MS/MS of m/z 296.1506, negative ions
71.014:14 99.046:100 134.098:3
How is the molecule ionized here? [M-H]-
Exact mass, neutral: 297.1576
Which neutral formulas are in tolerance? C15H23NO5 (+0.9 ppm), C16H19N5O (-3.6 ppm), C10H24ClN5O3 (+3.7 ppm), C8H20FN7O4 (+6.0 ppm), C19H23NS (+9.3 ppm); 19 CHNOPSFCl formulas within 10 ppm
Which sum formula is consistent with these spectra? C15H23NO5
Fragment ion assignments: 134.098 C9H12N-; 99.046 C5H7O2-; 71.014 C3H3O2-
Compute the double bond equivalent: 5
Candidate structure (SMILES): O=C(OC1CCC1)N1CCCC(O)(C2(C(=O)O)CCC2)C1
MS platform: Bruker timsTOF Pro 2
CE: 40 eV
CCS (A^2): 170.2
